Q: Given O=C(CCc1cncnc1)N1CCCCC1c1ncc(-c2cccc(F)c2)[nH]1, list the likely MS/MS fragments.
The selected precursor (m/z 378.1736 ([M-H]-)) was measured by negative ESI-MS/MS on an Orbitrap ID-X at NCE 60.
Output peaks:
# Major
244.1249 [C14H15FN3-] 200.0748 [C12H9FN2-]
# Moderate
242.1090 [C14H13FN3-] 227.0983 [C14H12FN2-] 211.0670 [C13H8FN2-] 174.0593 [C10H7FN2-] 161.0513 [C9H6FN2-] 150.0667 [C7H8N3O-] 107.0610 [C6H7N2-] 41.9981 [CNO-]
# Minor
187.0670 [C11H8FN2-] 134.0405
